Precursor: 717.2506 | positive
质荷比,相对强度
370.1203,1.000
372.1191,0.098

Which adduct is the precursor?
[2M+Na]+
Predicted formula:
C17H21N3O3S
How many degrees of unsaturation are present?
9
Which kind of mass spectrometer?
Bruker timsTOF Pro 2
Collision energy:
40 eV
Collision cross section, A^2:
258.8
